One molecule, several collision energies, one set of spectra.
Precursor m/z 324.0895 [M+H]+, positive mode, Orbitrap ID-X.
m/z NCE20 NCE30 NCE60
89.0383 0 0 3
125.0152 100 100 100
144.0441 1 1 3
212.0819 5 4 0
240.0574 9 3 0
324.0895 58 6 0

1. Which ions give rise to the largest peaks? 125.0152 C7H6Cl+
2. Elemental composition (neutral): C18H14ClN3O
3. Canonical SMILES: Cc1nnc(-c2cc3ccccc3n2Cc2ccccc2Cl)o1
